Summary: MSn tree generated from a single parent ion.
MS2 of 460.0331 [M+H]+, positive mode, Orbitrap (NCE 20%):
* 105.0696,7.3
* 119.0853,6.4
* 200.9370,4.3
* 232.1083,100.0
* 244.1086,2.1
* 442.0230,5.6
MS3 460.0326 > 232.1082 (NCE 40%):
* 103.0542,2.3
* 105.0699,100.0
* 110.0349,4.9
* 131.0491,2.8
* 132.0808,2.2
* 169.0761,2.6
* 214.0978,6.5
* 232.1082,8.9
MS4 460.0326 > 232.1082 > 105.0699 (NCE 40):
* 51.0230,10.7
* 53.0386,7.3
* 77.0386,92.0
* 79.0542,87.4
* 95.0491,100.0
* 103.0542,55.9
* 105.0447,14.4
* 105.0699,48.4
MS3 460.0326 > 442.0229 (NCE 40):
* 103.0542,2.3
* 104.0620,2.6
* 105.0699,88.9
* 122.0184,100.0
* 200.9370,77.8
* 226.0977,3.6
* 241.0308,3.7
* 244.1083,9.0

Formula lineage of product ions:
C20H19BrN3O3S+ -(C8H5BrOS)-> C12H14N3O2+ -(C4H5N3O2)-> C8H9+
C20H19BrN3O3S+ -(H2O)-> C20H17BrN3O2S+
What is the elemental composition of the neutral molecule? C20H18BrN3O3S
Write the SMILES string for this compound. O=C(CSc1ccc(Br)cc1)Nc1cn(CCc2ccccc2)nc1C(=O)O
